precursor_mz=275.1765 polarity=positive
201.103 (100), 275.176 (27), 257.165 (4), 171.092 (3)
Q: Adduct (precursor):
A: [M+H]+
Q: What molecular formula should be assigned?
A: C16H22N2O2
Q: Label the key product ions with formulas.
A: 257.165 C16H21N2O+; 201.103 C12H13N2O+
Q: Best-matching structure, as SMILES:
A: C(CN1CCOC(c2cccc(C#N)c2)C1)C(C)(C)O
Q: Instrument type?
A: Bruker timsTOF Pro 2
Q: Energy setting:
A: 20 eV
Q: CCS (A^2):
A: 173.6
